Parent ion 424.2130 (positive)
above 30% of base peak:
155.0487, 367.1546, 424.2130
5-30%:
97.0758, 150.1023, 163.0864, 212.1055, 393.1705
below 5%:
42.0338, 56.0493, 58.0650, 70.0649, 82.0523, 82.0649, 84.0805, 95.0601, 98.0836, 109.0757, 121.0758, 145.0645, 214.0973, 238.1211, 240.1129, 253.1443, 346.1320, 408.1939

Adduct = [M+H]+
Candidate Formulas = C26H25N5O (-0.4 ppm), C23H31F2NO2S (+3.2 ppm), C13H29F4N7O2S (+4.2 ppm), C25H30ClN3O (-4.8 ppm); 47 CHNOPSFCl formulas within 5 ppm
Formula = C26H25N5O
Groups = amide, tertiary amine, benzene ring, piperazine
Smiles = CN1CCN(c2ccc(-c3ccc(NC(=O)c4cccc5ccccc45)cc3)nn2)CC1
Instrument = Orbitrap ID-X
Collision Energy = stepped or merged NCE 20/45/60
